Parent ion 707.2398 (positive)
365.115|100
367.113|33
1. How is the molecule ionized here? [2M+Na]+
2. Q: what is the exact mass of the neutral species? 342.1247
3. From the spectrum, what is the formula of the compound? C18H19ClN4O
4. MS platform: Bruker timsTOF Pro 2
5. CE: 40 eV
6. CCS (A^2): 256.3
